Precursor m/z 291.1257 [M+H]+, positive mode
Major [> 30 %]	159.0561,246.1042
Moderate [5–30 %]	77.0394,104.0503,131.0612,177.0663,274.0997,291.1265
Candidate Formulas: C16H19ClN2O (-0.6 ppm), C14H15FN4O2 (+1.8 ppm), C11H16F2N4O3 (-2.1 ppm), C10H20F2O7 (+2.5 ppm), C13H20ClFN2O2 (-4.5 ppm); 31 CHNOPSFCl formulas within 10 ppm
Formula: C14H15FN4O2
Smiles: c1cc(C)cc2nc(C(=O)N3CC(F)CC3C(N)=O)cn12
Instrument: Bruker timsTOF Pro 2
Collision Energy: stepped 20/40/60 eV
Ccs: 165.5
